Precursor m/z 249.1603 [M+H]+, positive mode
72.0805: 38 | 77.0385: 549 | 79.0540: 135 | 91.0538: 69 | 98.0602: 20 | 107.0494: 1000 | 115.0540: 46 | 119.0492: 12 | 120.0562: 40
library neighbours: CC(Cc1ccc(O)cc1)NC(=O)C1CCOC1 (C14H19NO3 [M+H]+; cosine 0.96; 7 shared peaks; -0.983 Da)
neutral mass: 248.1525
formula: C14H20N2O2
fragments: 107.0494 C7H7O+, 79.0540 C6H7+, 77.0385 C6H5+
smiles: CC(Cc1ccc(O)cc1)NC(=O)N1CCCC1
instrument: Bruker timsTOF Pro 2
collision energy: 60 eV
ccs: 155.7
